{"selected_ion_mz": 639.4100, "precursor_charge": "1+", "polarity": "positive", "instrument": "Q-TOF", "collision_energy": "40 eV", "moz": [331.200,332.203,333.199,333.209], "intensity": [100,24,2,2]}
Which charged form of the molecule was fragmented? [2M+Na]+
Computed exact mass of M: 308.2100
Based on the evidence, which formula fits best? C17H28N2O3
What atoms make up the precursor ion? C34H56N4NaO6+
Fragmentation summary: 331.200 C17H28N2NaO3+
